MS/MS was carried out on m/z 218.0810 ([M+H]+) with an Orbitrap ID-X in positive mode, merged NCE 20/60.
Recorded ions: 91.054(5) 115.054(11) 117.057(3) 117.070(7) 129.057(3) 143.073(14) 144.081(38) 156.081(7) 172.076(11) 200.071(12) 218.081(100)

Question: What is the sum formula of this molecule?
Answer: C12H11NO3
Question: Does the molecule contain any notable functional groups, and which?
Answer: carboxylic acid, benzene ring, pyridine
Question: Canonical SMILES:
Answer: Cc1cc(C)c2[nH]cc(C(=O)O)c(=O)c2c1
